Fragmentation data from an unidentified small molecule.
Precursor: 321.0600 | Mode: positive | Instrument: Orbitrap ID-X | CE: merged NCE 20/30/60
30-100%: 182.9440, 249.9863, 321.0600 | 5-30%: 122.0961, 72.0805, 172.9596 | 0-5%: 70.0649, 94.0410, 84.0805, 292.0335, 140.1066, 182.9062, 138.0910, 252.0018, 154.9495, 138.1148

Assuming [M+H]+, subtracting the adduct gives 321.0600 - 1.0073 = 320.0527 Da for the neutral.
The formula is C15H17BrN2O (+0.9 ppm, RDBE 8).
What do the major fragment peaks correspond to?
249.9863 C11H9BrNO+, loss of pyrrolidine (C4H9N)
182.9440 C7H4BrO+, loss of C8H14N2
122.0961 C8H12N+, loss of C7H6BrNO
72.0805 C4H10N+, loss of C11H8BrNO
70.0649 C4H8N+, loss of C11H10BrNO; pyrrolinium (proline/pyrrolidine immonium)
Structural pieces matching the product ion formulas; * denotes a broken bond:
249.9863 *CC#CCNC(=O)c1ccc(Br)cc1
182.9440 *C(=O)c1ccc(Br)cc1
122.0961 *CC#CCN1CCCC1
72.0805 *N1CCCC1
Our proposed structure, O=C(NCC#CCN1CCCC1)c1ccc(Br)cc1, matches the formula C15H17BrN2O.
